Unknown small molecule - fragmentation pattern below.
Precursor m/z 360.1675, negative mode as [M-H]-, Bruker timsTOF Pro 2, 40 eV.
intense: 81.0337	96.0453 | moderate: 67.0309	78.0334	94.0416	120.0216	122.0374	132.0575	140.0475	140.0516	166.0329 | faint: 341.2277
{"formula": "C17H23N5O4", "smiles": "CC1CN(C(=O)Cn2cc(NC(=O)NCc3ccco3)cn2)CC(C)O1"}
